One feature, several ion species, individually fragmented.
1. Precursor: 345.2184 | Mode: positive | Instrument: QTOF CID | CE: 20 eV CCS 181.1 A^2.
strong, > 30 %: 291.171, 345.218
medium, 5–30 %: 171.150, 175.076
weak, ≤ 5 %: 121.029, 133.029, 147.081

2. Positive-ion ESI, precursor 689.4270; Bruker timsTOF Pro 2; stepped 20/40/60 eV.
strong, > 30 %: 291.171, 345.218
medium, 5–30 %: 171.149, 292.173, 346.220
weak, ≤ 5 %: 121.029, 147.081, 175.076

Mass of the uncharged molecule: 344.2111 from 345.2184 as [M+H]+; 344.2099 from 689.4270 as [2M+H]+.
1. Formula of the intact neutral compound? C20H28N2O3
2. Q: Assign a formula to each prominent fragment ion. from the [M+H]+ precursor, 291.171 C16H23N2O3+; 175.076 C11H11O2+; 171.150 C9H19N2O+; 147.081 C10H11O+; 121.029 C7H5O2+
3. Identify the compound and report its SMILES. O=C(c1ccccc1OCC1CC1)N1CCN(C2CCOCC2)CC1
